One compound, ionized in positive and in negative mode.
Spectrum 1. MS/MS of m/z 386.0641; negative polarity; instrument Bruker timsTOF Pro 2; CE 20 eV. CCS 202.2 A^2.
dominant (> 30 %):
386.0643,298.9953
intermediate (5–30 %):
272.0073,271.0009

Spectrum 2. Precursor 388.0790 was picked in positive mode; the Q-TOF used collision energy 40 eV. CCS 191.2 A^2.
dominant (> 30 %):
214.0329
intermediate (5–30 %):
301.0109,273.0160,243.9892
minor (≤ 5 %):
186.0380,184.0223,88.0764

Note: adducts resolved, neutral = 387.0714 from 386.0641 as [M-H]-; 387.0717 from 388.0790 as [M+H]+.
Formula: C18H17N3O3S2
Fragments: from the [M+H]+ precursor, 301.0109 C14H9N2O2S2+, 273.0160 C13H9N2OS2+, 243.9892 C12H6NOS2+
Smiles: O=C(CSc1nc(O)c2c(-c3ccccc3)csc2n1)N1CCOCC1
Name: 2-({4-hydroxy-5-phenylthieno[2,3-d]pyrimidin-2-yl}sulfanyl)-1-(morpholin-4-yl)ethan-1-one
